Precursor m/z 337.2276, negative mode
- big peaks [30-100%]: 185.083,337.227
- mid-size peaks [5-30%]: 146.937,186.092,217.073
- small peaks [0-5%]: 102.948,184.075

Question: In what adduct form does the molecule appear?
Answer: [M-H]-
Question: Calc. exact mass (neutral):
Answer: 338.2358
Question: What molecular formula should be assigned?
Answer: C22H30N2O
Question: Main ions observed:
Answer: 186.092 C12H12NO-; 185.083 C12H11NO-
Question: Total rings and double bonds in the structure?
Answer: 9
Question: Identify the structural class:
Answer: Organoheterocyclic compounds / Quinolines and derivatives
Question: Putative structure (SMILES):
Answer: c12cccc(C)c1[nH]c(C)c(CN1CC3(C)CC1CC(C)(C)C3)c2=O
Question: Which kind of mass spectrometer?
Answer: Orbitrap ID-X
Question: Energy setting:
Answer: merged NCE 20/60
